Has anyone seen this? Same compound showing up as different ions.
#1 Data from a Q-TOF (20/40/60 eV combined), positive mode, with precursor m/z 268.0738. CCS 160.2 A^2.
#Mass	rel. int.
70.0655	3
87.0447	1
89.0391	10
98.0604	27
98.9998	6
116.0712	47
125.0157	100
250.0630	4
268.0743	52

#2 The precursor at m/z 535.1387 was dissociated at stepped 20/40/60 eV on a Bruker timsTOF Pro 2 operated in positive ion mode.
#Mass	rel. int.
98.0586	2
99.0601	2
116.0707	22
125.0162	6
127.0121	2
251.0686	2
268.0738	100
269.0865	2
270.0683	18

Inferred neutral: 267.0665 from 268.0738 as [M+H]+; 267.0657 from 535.1387 as [2M+H]+
Question: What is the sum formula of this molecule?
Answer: C13H14ClNO3
Question: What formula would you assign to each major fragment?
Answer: from the [M+H]+ precursor, 250.0630 C13H13ClNO2+, 125.0157 C7H6Cl+, 116.0712 C5H10NO2+, 98.0604 C5H8NO+, 89.0391 C7H5+
Question: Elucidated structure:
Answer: O=C(O)C1CCN(C(=O)Cc2cccc(Cl)c2)C1
Question: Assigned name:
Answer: 1-[2-(3-chlorophenyl)acetyl]pyrrolidine-3-carboxylic acid
